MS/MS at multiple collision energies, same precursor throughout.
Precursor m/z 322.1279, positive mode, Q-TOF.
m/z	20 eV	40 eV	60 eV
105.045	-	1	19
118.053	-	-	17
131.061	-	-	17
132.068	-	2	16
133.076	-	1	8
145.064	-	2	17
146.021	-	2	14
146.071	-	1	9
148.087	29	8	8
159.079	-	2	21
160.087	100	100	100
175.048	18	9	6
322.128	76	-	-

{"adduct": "[M+H]+", "fragments": "175.048 C7H6F3N2+, 160.087 C9H10N3+, 159.079 C9H9N3+, 148.087 C8H10N3+, 146.021 C6H3F3N+, 145.064 C8H7N3+, 131.061 C8H7N2+, 105.045 C6H5N2+", "formula": "C15H14F3N5", "smiles": "Cc1nn(C)c2ncc(CNc3cc(C(F)(F)F)ccn3)cc12", "name": "N-({1,3-dimethyl-1H-pyrazolo[3,4-b]pyridin-5-yl}methyl)-4-(trifluoromethyl)pyridin-2-amine"}
